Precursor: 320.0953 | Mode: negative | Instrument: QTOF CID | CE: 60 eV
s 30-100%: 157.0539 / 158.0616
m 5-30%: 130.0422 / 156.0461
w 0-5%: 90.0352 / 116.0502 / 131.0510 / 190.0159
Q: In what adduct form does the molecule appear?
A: [M-H]-
Q: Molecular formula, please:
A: C16H19NO4S
Q: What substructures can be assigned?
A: phenol; aniline nitrogen; sulfonamide; benzene ring
Q: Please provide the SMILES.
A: O=S(=O)(CC1CCCCO1)Nc1cccc2cccc(O)c12
